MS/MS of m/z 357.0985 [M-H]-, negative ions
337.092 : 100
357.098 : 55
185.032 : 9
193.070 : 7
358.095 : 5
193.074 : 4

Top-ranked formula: C15H14F4N4O2
Give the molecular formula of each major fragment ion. 337.092 C15H12F3N4O2-; 193.074 C8H9N4O2-
From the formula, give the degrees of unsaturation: 9
Structure, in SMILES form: O=C(NCC1CCOC1c1ncn[nH]1)c1cc(C(F)(F)F)ccc1F
Instrument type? Bruker timsTOF Pro 2
Energy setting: 20 eV
CCS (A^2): 182.5
